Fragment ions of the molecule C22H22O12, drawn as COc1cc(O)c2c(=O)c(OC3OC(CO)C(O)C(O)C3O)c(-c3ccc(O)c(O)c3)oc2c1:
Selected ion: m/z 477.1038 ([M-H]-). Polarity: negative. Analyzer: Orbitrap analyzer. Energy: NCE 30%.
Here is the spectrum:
{"m_z": [299.0187,314.0414,315.0490,477.1019],
 "y": [3,100,70,10],
 "assignment": ["C15H7O7-","C16H10O7-","C16H11O7-","C22H21O12-"]}
